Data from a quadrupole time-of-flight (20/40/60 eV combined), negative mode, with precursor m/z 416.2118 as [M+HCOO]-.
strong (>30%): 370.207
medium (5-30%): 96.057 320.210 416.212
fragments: 370.207 C17H26F2N5O2-; 96.057 C4H6N3-
formula: C17H27F2N5O2
rdbe: 6
smiles: O=C(NCc1nccn1C(F)F)NCC1(N2CCOCC2)CCCCC1
